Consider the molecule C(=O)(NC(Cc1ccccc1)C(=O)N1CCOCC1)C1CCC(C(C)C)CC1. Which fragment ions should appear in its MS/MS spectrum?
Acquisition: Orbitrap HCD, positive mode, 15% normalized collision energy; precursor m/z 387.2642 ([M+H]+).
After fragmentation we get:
MAJOR [> 30 %]: 88.0753 [C4H10NO+], 272.2006 [C18H26NO+], 300.1956 [C19H26NO2+] | MODERATE [5–30 %]: 120.0804 [C8H10N+]
